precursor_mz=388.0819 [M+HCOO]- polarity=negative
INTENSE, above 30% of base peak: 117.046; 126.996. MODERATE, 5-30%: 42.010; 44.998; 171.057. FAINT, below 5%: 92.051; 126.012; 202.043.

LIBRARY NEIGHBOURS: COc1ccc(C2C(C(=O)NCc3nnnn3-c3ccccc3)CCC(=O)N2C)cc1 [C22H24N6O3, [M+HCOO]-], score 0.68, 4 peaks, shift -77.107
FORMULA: C16H14ClN5O2
SMILES: O=C(COc1ccc(Cl)cc1)NCc1nnnn1-c1ccccc1
INSTRUMENT: Orbitrap ID-X
COLLISION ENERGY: NCE 60%
